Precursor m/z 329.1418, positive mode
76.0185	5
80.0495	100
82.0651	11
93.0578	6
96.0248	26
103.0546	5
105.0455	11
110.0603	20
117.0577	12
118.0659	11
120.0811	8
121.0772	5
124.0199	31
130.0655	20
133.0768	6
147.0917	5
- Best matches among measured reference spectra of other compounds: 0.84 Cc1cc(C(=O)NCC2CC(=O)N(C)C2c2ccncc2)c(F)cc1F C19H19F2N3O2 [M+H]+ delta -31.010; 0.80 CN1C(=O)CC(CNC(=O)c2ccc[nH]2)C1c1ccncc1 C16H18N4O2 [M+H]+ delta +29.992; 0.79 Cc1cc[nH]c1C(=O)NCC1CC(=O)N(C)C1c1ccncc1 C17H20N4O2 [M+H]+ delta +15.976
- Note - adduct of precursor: [M+H]+
- Which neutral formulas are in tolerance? C15H22FN2O3P (-2.1 ppm), C17H17FN4O2 (+3.0 ppm), C11H19F3N4O4 (-4.0 ppm), C12H26ClN2O4P (+8.1 ppm); 50 CHNOPSFCl formulas within 10 ppm
- From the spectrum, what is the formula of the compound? C17H17FN4O2
- Enter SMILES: CN1C(=O)CC(CNC(=O)c2ccncc2F)C1c1ccncc1
- Which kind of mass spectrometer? Bruker timsTOF Pro 2
- CE: 60 eV
- Collision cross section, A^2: 183.8
